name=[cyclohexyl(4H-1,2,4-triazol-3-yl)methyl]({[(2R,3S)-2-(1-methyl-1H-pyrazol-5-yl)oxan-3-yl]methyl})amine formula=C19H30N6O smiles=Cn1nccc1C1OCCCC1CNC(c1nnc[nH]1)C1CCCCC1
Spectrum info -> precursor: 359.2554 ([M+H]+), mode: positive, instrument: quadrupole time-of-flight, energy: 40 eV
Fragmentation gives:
m/z 70.0400,46 "C2H4N3+"|85.0651,185 "C5H9O+"|95.0606,225 "C5H7N2+"|95.0859,537 "C7H11+"|96.0580,85|111.0667,145 "C4H7N4+"|121.0760,63 "C7H9N2+"|122.0733,73 "C6H8N3+"|124.1126,486 "C8H14N+"|126.1282,171 "C8H16N+"|135.0916,53 "C8H11N2+"|137.0715,118 "C7H9N2O+"|163.1227,85 "C10H15N2+"|164.1188,999 "C9H14N3+"|165.1028,833 "C9H13N2O+"|167.1184,503 "C9H15N2O+"|179.1180,277 "C10H15N2O+"|181.1340,558 "C10H17N2O+"|193.1453,79 "C10H17N4+"|290.2230,166 "C17H28N3O+"
CCS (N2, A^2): 185.8
